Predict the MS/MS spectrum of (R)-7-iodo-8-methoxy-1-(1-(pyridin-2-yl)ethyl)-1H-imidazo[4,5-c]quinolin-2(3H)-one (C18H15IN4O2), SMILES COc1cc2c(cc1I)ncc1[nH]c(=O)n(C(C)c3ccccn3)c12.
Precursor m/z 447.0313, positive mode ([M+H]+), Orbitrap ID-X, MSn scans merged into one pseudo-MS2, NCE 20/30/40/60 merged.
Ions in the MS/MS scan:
341.9731:999[C11H9IN3O2+] 214.0611:456[C11H8N3O2+] 447.0309:351[C18H16IN4O2+] 185.0583:118[C10H7N3O+] 186.0661:106[C10H8N3O+] 200.0453:92 106.0650:90[C7H8N+] 326.9499:62[C10H6IN3O2+] 298.9551:44 96.0443:30 78.0337:21[C5H4N+]
